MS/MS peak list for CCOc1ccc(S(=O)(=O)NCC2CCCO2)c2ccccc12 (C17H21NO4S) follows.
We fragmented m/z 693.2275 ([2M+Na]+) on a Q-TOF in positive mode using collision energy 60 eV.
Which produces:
171.081 9
187.075 4
187.079 8
358.109 100 C17H21NNaO4S+
